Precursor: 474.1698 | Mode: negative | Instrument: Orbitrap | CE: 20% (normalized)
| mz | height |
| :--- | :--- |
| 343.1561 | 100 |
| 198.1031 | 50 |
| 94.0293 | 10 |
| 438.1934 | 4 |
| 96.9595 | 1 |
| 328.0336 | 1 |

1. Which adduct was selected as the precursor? [M+Cl]-
2. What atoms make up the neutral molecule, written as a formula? C26H25N5O2
3. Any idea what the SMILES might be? c1ccc(C(Cn2ccccc2=O)NC(=O)Nc2cc(C3CC3)nn2-c2ccccc2)cc1
